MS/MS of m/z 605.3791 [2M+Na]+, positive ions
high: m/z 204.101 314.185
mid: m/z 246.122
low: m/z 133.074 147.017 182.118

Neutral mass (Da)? 291.1947. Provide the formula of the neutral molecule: C16H25N3O2. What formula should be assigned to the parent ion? C32H50N6NaO4+. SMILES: O=C(CCc1nc(C2CCCC2)no1)N1CCCCCC1. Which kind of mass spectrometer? Bruker timsTOF Pro 2. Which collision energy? 60 eV. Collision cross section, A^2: 243.0.
